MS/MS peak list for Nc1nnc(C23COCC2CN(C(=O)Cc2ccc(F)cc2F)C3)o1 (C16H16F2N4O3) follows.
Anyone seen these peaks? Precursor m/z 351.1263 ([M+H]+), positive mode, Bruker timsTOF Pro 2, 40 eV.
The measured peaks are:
s [30-100%]: 127.036 [C7H5F2+] 154.062 [C6H8N3O2+] 154.099 197.104 | m [5-30%]: 86.035 [C2H4N3O+] 180.077 [C8H10N3O2+] | w [0-5%]: 107.061 125.071 [C6H9N2O+] 136.087 [C7H10N3+] 137.071 [C7H9N2O+] 150.066 [C7H8N3O+] 179.094
CCS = 174.4
